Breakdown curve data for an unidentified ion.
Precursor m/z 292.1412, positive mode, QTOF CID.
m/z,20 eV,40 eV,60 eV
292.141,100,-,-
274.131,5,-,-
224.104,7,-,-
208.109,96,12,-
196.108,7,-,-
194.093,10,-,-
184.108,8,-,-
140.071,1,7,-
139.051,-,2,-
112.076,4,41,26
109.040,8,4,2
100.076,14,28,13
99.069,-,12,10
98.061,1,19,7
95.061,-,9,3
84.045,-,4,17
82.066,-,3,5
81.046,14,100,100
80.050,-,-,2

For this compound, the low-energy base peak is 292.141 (C13H18N5O3+) and the high-energy base peak is 81.046 (C4H5N2+).
{"adduct": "[M+H]+", "fragments": "208.109 C10H14N3O2+; 112.076 C6H10NO+; 100.076 C5H10NO+; 98.061 C5H8NO+; 84.045 C4H6NO+; 81.046 C4H5N2+", "formula": "C13H17N5O3", "smiles": "o1nc(C)nc1C1C(C)OCCN1C(=O)Cn1cccn1"}
